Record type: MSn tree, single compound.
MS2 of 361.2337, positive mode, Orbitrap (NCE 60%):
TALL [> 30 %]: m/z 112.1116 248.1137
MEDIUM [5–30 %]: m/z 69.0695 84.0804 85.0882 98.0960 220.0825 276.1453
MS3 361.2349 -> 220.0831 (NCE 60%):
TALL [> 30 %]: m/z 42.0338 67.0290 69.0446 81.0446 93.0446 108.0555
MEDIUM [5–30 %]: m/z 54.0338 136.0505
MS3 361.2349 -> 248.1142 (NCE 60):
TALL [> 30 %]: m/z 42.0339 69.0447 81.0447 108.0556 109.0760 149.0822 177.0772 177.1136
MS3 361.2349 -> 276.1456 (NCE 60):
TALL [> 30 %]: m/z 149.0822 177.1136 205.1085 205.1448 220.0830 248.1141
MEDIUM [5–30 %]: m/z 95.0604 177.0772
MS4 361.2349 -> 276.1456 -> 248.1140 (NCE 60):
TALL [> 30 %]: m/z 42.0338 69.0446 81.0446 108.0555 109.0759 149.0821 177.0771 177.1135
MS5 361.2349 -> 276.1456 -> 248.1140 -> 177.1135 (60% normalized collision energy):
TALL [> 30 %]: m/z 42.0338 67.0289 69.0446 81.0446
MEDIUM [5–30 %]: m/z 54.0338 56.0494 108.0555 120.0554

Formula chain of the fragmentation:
C18H29N6O2+ -(C9H19N)-> C9H10N5O2+
C18H29N6O2+ -(C7H15N)-> C11H14N5O2+
C18H29N6O2+ -(C5H11N)-> C13H18N5O2+ -(C2H4)-> C11H14N5O2+
1. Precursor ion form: [M+H]+
2. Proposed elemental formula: C18H28N6O2
3. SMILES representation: Cn1c(=O)[nH]c(=O)c2c1nc(N1CCCCC1)n2CCN1CCCCC1
